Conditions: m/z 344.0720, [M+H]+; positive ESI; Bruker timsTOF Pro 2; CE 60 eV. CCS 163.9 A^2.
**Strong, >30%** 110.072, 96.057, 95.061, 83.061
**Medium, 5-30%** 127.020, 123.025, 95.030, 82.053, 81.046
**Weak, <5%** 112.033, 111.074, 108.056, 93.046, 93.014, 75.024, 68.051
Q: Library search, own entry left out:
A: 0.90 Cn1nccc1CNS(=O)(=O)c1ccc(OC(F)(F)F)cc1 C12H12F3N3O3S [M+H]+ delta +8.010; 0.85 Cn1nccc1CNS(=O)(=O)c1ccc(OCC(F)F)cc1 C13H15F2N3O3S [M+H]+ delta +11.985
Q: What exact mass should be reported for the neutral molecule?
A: 343.0638
Q: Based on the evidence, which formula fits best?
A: C13H14FN3O5S
Q: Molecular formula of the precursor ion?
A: C13H15FN3O5S+
Q: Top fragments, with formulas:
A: 123.025 C7H4FO+, 95.061 C5H7N2+, 95.030 C6H4F+, 83.061 C4H7N2+, 82.053 C4H6N2+
Q: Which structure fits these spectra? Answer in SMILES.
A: Cn1nccc1CNS(=O)(=O)c1ccc(OCC(=O)O)c(F)c1
